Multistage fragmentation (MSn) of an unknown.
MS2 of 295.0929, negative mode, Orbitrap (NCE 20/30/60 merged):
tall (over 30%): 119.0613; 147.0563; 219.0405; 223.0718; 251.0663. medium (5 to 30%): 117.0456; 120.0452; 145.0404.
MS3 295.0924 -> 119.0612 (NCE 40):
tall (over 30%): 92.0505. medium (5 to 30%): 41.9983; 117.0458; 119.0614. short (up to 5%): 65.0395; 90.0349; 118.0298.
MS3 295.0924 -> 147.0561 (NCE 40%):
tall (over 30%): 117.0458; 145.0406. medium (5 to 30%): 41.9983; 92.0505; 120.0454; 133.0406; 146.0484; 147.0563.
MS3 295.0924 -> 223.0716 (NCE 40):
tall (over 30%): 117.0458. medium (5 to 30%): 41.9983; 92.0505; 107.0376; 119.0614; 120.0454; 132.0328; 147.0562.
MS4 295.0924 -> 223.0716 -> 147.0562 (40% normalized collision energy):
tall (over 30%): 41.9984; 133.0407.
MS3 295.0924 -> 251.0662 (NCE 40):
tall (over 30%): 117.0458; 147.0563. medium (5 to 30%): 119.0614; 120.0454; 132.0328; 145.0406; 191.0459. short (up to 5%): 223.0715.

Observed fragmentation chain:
C13H15N2O6- -(C6H8O6)-> C7H7N2-
C13H15N2O6- -(C5H8O5)-> C8H7N2O-
C13H15N2O6- -(C3H4O2)-> C10H11N2O4- -(C2H4O3)-> C8H7N2O-
C13H15N2O6- -(C2H4O)-> C11H11N2O5-
- What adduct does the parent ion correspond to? [M-H]-
- What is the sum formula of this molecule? C13H16N2O6
- Which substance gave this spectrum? N--Formylantimycic acid methyl ester
- Can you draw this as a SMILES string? c1(O)c(NC=O)cccc1C(=O)NC(C(=O)OC)C(C)O
